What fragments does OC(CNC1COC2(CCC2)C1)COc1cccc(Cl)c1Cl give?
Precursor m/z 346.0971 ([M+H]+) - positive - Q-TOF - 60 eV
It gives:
above 30% of base peak: 111.0004 [C6H4Cl+] 144.9616 [C6H3Cl2+] 146.9771 [C6H5Cl2+] 174.9719 [C7H5Cl2O+] | 5-30%: 75.0241 [C6H3+] 86.0606 [C4H8NO+] 102.0468 108.9844 [C6H2Cl+] 116.0722 [C5H10NO2+] 131.0501 132.9607 [C5H3Cl2+] 137.0160 [C8H6Cl+] 139.0063 165.0117 [C9H6ClO+] 166.0180 172.9673
CCS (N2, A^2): 178.3
